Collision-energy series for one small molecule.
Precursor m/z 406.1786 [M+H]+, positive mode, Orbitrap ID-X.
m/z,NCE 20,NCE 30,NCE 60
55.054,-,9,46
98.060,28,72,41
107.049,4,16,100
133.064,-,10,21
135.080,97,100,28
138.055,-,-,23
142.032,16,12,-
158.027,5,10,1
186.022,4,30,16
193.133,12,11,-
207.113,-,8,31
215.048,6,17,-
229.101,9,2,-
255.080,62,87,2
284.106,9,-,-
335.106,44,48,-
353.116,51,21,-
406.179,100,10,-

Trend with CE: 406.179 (C20H28N3O4S+) dominant early, 107.049 (C7H7O+) dominant late.
Peak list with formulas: 335.106 C16H19N2O4S+; 255.080 C11H15N2O3S+; 215.048 C8H11N2O3S+; 193.133 C11H17N2O+; 186.022 C7H8NO3S+; 158.027 C6H8NO2S+; 142.032 C6H8NOS+; 135.080 C9H11O+. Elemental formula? C20H27N3O4S. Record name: N-[(4-ETHOXYPHENYL)METHYL]-1,2-DIMETHYL-5-(PYRROLIDINE-1-CARBONYL)-1H-PYRROLE-3-SULFONAMIDE. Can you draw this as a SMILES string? CCOc1ccc(CNS(=O)(=O)c2cc(C(=O)N3CCCC3)n(C)c2C)cc1.
